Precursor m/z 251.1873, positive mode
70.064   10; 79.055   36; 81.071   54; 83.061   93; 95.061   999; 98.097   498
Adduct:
[M+H]+
What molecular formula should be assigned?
C13H22N4O
Which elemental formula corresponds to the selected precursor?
C13H23N4O+
Key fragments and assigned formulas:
98.097 C6H12N+; 95.061 C5H7N2+; 83.061 C4H7N2+
Best-matching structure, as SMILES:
CN(Cc1nccn1C)C(=O)C1CCCCCN1
MS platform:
Bruker timsTOF Pro 2
Collision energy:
60 eV
CCS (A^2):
157.0
